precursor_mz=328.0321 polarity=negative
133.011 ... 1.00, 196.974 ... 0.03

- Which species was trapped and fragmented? [M-H]-
- neutral_monoisotopic_mass: 329.0392
- Candidate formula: C13H15NO5S2
- Deduced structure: COC(=O)C(C)(CO)NS(=O)(=O)c1csc2ccccc12
- MS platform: Bruker timsTOF Pro 2
- Energy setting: 40 eV
- Collision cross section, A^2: 241.9
